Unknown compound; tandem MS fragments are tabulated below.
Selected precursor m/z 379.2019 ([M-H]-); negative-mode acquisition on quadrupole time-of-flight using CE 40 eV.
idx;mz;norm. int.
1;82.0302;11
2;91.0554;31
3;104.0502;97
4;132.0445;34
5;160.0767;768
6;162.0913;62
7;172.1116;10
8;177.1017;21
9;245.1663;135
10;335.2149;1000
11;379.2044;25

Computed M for [M-H]-: 379.2019 + 1.0073 = 380.2092
52 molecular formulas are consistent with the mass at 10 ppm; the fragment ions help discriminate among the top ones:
C17H29N6O2P +0.6 ppm, 100%
C16H25FN8O2 +1.9 ppm, 100%
C23H28N2O3 -2.1 ppm, 100%
Result: C23H28N2O3 (-2.1 ppm, RDBE 11). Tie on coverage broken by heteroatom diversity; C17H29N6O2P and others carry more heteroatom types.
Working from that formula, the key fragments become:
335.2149 C22H27N2O-, loss of carbon dioxide (CO2)
245.1663 C15H21N2O-, loss of C8H6O2
162.0913 C10H12NO-, loss of C13H15NO2
160.0767 C10H10NO-, loss of C13H17NO2
104.0502 C7H6N-, loss of C16H21NO3
Pieces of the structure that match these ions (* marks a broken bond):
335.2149 *c1ccc(CNC(=O)C(C)N2CCC(c3ccccc3)C(C)C2)cc1
245.1663 *NC(=O)C(C)N1CCC(c2ccccc2)C(C)C1
162.0913 *c1ccc(CNC(=O)C(*)C)cc1
160.0767 *c1ccc(CNC(=O)C(*)C)cc1
Formula C23H28N2O3 - structure CC1CN(C(C)C(=O)NCc2ccc(C(=O)O)cc2)CCC1c1ccccc1.
